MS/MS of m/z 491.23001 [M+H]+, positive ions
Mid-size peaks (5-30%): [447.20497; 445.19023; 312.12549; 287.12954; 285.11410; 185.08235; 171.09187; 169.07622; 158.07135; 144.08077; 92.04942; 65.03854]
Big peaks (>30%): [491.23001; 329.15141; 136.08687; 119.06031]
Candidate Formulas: C22H39ClF3O4P (+0.2 ppm), C28H26N8O (-0.5 ppm), C20H44ClN2O3PS2 (+1.6 ppm), C30H35ClN2S (+3.6 ppm), C19H33Cl2FN10 (-4.8 ppm); 120 CHNOPSFCl formulas within 5 ppm
Formula: C28H26N8O
Groups: aniline nitrogen; benzene ring; pyridine; morpholine; pyrimidine
Smiles: n1cc(-c2ncn(-c3ccc(Nc4nccc(-c5cccc(N6CCOCC6)c5)n4)cc3)n2)ccc1C
Instrument: Orbitrap ID-X, MSn scans merged into one pseudo-MS2
Collision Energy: NCE 20/40/60 merged
